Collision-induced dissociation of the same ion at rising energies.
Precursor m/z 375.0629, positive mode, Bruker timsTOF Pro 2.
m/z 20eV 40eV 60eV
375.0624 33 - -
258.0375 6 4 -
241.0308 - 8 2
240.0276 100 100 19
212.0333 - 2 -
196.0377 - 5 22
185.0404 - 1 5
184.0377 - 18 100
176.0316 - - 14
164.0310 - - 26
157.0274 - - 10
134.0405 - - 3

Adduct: [M+H]+
Fragments: 196.0377 C10H5F3N+; 184.0377 C9H5F3N+; 164.0310 C9H4F2N+
Formula: C15H13F3N2O4S
Smiles: O=C(c1cc2ccc(C(F)(F)F)cc2[nH]c1=O)N1CCS(=O)(=O)CC1
